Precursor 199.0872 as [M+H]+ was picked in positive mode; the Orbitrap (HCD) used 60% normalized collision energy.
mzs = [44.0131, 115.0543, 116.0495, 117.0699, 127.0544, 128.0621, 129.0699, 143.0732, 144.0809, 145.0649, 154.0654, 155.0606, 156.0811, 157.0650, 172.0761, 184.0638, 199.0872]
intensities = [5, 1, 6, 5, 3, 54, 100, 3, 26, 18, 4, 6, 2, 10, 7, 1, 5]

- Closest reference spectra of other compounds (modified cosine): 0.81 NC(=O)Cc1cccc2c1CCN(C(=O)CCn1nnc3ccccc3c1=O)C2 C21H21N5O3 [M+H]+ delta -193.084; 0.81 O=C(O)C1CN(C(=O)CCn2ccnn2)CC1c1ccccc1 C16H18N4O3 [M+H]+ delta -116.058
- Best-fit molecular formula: C12H10N2O
- Write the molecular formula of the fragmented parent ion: C12H11N2O+
- What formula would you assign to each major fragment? 155.0606 C10H7N2+; 154.0654 C11H8N+
- Structure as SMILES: Cc1cc2nc(N)oc2c2ccccc12
